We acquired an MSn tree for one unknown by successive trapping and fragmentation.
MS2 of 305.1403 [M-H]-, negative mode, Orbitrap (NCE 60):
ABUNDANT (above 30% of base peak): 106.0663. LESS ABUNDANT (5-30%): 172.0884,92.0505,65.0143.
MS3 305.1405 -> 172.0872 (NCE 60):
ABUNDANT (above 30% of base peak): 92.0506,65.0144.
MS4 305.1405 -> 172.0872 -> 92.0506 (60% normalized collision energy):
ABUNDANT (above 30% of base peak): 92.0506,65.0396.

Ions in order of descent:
C18H17N4O- -(C8H7NO)-> C10H10N3- -(C4H4N2)-> C6H6N-
Proposed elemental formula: C18H18N4O. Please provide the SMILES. Cc1ccc(NC(=O)Nc2cc(C)nn2-c2ccccc2)cc1. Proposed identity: N-(4-methylphenyl)-N'-(3-methyl-1-phenyl-1H-pyrazol-5-yl)urea.
